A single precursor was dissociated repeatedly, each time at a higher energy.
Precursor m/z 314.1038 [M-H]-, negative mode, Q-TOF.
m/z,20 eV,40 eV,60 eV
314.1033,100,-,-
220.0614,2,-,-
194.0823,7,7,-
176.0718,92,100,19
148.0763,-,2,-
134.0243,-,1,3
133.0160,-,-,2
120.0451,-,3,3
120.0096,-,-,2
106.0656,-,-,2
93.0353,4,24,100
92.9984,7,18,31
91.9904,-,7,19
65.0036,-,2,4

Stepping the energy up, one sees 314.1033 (C17H16NO5-) lose its lead to 93.0353 (C6H5O-).
fragments	176.0718 C10H10NO2-; 93.0353 C6H5O-; 92.9984 C5HO2-; 91.9904 C5O2-
formula	C17H17NO5
smiles	O=C(O)C1CCCCN1C(=O)c1ccc(Oc2ccccc2)o1
